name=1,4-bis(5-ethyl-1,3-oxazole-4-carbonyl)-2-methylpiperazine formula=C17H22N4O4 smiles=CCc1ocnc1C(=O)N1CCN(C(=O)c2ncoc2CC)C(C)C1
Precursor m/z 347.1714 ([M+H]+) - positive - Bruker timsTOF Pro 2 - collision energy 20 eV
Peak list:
BEGIN PEAKS
347.171	1.00
329.161	0.03
290.114	0.02
207.114	0.09
206.129	0.54
181.098	0.10
167.082	0.89
124.040	0.23
END PEAKS
Collision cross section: 175.8
